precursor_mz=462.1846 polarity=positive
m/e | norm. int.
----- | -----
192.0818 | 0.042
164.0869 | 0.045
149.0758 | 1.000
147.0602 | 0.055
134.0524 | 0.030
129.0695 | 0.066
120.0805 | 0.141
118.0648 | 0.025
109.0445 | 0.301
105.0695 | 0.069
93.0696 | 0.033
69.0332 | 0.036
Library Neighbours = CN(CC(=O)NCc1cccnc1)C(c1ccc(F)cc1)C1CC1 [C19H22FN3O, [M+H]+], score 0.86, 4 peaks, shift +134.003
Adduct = [M+H]+
Candidate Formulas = C20H32ClF4NO2S (-1.1 ppm), C21H30F3N3OS2 (-2.0 ppm), C23H28FN3O4S (-2.5 ppm), C24H32NO4PS (-3.6 ppm); 104 CHNOPSFCl formulas within 5 ppm
Formula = C23H28FN3O4S
Smiles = O=C(NCc1ccccc1CS(=O)(=O)N1CCOCC1)N1CCCC1c1ccc(F)cc1
Instrument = Orbitrap ID-X
Collision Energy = NCE 60%
